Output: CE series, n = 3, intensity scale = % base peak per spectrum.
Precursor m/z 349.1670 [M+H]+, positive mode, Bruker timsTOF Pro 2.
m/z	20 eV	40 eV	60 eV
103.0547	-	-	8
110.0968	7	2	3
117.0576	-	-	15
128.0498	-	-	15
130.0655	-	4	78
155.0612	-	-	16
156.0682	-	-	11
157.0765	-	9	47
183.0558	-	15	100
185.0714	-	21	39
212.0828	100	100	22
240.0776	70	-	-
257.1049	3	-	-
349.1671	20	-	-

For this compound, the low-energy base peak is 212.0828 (C12H10N3O+) and the high-energy base peak is 183.0558 (C11H7N2O+).
fragments	240.0776 C13H10N3O2+; 212.0828 C12H10N3O+; 185.0714 C11H9N2O+; 183.0558 C11H7N2O+; 157.0765 C10H9N2+; 156.0682 C10H8N2+; 155.0612 C10H7N2+; 130.0655 C9H8N+
formula	C20H20N4O2
smiles	O=C1c2cnn(-c3ccccc3)c2CN1CC(=O)N1C2C=CCC1CC2
